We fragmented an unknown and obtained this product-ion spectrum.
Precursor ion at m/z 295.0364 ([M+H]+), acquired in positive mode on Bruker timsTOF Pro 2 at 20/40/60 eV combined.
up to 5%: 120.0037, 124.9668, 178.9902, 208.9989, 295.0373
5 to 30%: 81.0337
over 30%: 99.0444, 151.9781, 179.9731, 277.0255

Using [M+H]+, the arithmetic 295.0364 - 1.0073 gives 294.0291 Da for M.
Of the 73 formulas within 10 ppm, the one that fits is C10H9F3N2O3S (+1.8 ppm, RDBE 6).
Annotated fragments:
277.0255 C10H8F3N2O2S+, loss of water (H2O)
179.9731 C5HF3NOS+, loss of C5H9NO2
151.9781 C4HF3NS+, loss of C6H9NO3
99.0444 C5H7O2+, loss of C5H3F3N2OS
81.0337 C5H5O+, loss of C5H5F3N2O2S
Product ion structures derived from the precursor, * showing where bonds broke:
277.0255 *C(=O)C1(CNC(=O)c2ncsc2C(F)(F)F)CC1
179.9731 *C(=O)c1ncsc1C(F)(F)F
151.9781 *c1ncsc1C(F)(F)F
99.0444 *CC1(C(=O)O)CC1
The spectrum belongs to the C10H9F3N2O3S compound O=C(NCC1(C(=O)O)CC1)c1ncsc1C(F)(F)F.
